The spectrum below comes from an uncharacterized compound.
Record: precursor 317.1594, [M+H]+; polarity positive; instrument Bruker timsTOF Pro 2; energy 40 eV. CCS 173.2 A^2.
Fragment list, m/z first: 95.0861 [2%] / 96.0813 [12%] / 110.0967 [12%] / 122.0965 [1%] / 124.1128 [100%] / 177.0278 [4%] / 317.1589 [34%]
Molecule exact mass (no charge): 316.1511
What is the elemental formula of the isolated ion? C14H20F3N4O+
For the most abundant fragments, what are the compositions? 177.0278 C6H4F3N2O+; 124.1128 C8H14N+; 110.0967 C7H12N+; 96.0813 C6H10N+
Fragment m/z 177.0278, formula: C6H4F3N2O+
Neutral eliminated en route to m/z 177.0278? C8H16N2
Elemental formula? C14H19F3N4O
From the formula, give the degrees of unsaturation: 6
Structural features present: amide; tertiary amine; pyrrolidine; pyrazole; trifluoromethyl
Structure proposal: FC(F)(F)c1cc(C(=O)NCC23CCCN2CCC3)n(C)n1
